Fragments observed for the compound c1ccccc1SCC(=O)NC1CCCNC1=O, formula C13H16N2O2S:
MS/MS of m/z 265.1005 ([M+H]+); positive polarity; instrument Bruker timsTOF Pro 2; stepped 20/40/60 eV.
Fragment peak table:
# Strong (>30%)
70.065,115.087
# Medium (5-30%)
97.076,123.027,265.101
# Weak (<5%)
77.039,150.037,247.091
CCS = 157.1
